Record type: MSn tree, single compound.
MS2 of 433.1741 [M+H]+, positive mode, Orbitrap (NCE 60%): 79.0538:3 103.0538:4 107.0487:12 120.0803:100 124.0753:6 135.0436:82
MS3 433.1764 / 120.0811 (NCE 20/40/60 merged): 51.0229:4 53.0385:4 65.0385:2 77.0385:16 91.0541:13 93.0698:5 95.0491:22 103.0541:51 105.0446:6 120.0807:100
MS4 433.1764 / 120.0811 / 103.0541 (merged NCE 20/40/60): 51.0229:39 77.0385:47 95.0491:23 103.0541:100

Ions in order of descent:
C25H25N2O5+, minus C17H15NO5 gives C8H10N+, minus H3N gives C8H7+
formula: C25H24N2O5
smiles: COc1cccc(NC(=O)C(Cc2ccccc2)NC(=O)C2COc3ccccc3O2)c1
name: EiM08-08788
